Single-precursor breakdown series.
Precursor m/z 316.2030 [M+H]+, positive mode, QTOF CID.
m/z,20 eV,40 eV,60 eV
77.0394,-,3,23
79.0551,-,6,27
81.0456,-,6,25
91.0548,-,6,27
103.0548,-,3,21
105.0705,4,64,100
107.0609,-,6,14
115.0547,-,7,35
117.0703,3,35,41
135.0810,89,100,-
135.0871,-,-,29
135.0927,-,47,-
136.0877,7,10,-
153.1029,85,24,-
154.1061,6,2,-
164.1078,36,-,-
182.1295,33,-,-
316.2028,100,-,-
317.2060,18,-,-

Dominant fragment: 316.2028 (C18H26N3O2+) at low energy, 105.0705 (C8H9+) at high energy.
{"formula": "C18H25N3O2", "name": "{3-[1-({[(2R,3S)-2-(1H-pyrazol-5-yl)oxan-3-yl]methyl}amino)ethyl]phenyl}methanol", "smiles": "c1cc(CO)cc(C(C)NCC2CCCOC2c2ccn[nH]2)c1"}
